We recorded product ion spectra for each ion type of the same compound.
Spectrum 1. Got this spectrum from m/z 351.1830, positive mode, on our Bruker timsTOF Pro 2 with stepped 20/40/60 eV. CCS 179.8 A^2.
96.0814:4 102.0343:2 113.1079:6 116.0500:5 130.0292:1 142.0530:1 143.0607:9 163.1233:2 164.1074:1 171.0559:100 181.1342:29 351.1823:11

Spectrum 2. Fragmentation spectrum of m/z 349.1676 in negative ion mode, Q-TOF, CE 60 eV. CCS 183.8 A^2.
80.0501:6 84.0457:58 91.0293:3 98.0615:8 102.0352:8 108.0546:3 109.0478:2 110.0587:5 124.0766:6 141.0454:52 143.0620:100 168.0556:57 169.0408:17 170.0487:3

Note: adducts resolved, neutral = 350.1757 from 351.1830 as [M+H]+; 350.1749 from 349.1676 as [M-H]-.
{"formula": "C20H22N4O2", "fragments": "from the [M+H]+ precursor, 181.1342 C10H17N2O+; 171.0559 C10H7N2O+; 143.0607 C9H7N2+; 116.0500 C8H6N+; 113.1079 C6H13N2+", "smiles": "O=C(C1CC1)N1CC2CCC(C1)N2C(=O)c1ccccc1-c1ncc[nH]1"}
